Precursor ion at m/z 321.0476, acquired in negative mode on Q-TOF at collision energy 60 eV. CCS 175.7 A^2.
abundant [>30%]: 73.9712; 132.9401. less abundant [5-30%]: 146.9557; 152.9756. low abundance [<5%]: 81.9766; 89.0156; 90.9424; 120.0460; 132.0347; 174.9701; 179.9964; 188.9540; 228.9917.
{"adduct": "[M-H]-", "formula": "C15H15ClN2O2S", "smiles": "C=CCN(CCc1ccccc1)C(=O)c1snc(O)c1Cl"}
